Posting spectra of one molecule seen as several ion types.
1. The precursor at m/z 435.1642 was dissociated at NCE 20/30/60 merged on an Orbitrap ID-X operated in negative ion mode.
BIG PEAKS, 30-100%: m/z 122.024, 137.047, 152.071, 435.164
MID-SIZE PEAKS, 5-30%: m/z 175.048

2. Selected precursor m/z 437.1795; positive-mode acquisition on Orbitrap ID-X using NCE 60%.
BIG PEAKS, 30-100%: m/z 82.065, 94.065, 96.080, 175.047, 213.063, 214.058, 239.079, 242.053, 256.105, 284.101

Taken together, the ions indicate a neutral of 436.1715 from 435.1642 as [M-H]-, 436.1722 from 437.1795 as [M+H]+.
Question: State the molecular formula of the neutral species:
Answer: C21H23F3N4O3
Question: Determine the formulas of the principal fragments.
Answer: from the [M+H]+ precursor, 284.101 C13H13F3N3O+, 256.105 C12H13F3N3+, 213.063 C10H8F3N2+, 96.080 C6H10N+, 94.065 C6H8N+
Question: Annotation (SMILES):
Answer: COc1cccc(NC(=O)N2CCC3CN(c4ccc(C(F)(F)F)cn4)CC32)c1OC
